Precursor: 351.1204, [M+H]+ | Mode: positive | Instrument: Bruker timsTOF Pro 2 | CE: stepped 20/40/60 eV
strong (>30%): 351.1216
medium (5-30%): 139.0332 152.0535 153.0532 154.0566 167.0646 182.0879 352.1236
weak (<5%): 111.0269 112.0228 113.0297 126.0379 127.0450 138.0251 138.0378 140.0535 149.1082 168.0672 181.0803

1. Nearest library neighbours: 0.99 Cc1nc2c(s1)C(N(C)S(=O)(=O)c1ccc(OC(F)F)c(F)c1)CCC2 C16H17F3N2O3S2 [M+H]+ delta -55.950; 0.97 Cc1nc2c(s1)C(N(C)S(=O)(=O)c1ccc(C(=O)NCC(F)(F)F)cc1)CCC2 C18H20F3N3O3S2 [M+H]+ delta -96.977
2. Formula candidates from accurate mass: C17H22N2O2S2 (+2.4 ppm), C9H25Cl2N6O2P (-6.4 ppm), C12H20FN4O5P (-6.9 ppm), C13H26Cl2F2N2S (-8.7 ppm); 101 CHNOPSFCl formulas within 10 ppm
3. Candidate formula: C17H22N2O2S2
4. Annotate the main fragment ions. 182.0879 C9H14N2S+; 167.0646 C8H11N2S+; 154.0566 C7H10N2S+; 152.0535 C8H10NS+; 139.0332 C6H7N2S+
5. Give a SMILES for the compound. CCc1cccc(S(=O)(=O)N(C)C2CCCc3nc(C)sc32)c1
6. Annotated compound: 3-ethyl-N-methyl-N-(2-methyl-4,5,6,7-tetrahydro-1,3-benzothiazol-7-yl)benzene-1-sulfonamide
